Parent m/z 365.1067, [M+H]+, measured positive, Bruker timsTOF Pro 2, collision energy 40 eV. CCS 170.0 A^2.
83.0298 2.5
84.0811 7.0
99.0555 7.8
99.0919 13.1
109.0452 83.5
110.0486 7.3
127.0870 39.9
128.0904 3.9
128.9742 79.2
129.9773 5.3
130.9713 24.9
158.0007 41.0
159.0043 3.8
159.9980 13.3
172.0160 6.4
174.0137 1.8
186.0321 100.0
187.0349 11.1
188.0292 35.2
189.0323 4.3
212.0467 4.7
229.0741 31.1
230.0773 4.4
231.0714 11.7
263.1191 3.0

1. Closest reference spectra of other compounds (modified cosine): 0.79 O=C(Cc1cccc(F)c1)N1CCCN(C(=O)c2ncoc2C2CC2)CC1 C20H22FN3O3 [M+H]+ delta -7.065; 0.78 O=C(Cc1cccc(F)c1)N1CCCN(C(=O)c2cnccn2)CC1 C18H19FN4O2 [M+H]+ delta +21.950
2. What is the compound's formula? C18H18ClFN2O3
3. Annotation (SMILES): O=C(Cc1cccc(F)c1)N1CCCN(C(=O)c2ccc(Cl)o2)CC1
4. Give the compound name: 1-[4-(5-chlorofuran-2-carbonyl)-1,4-diazepan-1-yl]-2-(3-fluorophenyl)ethan-1-one
